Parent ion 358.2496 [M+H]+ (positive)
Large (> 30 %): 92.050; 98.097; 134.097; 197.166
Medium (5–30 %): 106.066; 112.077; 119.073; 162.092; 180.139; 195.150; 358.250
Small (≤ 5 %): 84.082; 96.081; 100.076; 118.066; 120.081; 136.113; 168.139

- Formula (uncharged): C21H31N3O2
- What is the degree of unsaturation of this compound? 8
- Putative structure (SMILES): CC(C)C(C(=O)N1CCC(CN2CCCCC2=O)CC1)c1cccnc1
- Instrument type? Bruker timsTOF Pro 2
- Energy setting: 40 eV
- CCS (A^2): 184.7
